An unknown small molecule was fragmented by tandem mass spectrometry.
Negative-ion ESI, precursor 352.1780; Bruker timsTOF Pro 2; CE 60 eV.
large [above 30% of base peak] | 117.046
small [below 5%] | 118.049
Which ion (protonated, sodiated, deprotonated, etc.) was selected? [M-H]-
Top-ranked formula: C19H23N5O2
In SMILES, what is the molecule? CCn1nccc1C1OCCCC1CNC(=O)c1cc2cccnc2[nH]1
